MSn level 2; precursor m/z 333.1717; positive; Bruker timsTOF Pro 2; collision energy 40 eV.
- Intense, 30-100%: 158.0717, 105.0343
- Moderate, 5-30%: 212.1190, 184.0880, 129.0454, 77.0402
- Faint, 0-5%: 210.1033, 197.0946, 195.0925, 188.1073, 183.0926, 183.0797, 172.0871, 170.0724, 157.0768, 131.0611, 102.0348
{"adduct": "[M+H]+", "formula": "C20H20N4O", "rdbe": "13", "groups": "amide; aniline nitrogen; benzene ring; piperidine", "smiles": "O=C(NC1CCN(c2cnc3ccccc3n2)CC1)c1ccccc1"}
